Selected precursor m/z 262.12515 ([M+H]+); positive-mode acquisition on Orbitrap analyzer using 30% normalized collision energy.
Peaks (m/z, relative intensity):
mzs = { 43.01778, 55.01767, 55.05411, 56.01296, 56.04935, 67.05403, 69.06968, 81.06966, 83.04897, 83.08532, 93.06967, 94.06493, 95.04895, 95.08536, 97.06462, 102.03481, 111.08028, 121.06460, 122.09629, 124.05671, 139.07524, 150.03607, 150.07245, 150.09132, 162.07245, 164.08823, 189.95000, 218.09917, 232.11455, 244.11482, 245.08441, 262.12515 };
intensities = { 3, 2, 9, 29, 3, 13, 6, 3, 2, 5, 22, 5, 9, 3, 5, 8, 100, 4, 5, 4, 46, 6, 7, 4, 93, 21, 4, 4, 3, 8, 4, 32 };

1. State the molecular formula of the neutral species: C12H17F2NO3
2. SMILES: O(C(F)F)C1CN(C(=O)C23CC2COC3(C)C)C1
